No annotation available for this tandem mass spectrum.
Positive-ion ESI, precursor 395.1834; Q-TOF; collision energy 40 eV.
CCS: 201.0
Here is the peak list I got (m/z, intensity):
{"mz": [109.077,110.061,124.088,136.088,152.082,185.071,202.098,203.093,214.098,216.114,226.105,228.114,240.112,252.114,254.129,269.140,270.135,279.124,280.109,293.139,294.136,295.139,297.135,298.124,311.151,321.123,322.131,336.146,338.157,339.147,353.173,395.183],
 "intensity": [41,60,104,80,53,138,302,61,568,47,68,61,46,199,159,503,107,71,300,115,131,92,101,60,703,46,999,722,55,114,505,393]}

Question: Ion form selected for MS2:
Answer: [M+H]+
Question: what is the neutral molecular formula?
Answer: C20H22N6O3
Question: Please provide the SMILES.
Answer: c1cc(OC)ccc1-c1nccc(N2CCC(NC(C)=O)(c3nc(C)no3)C2)n1
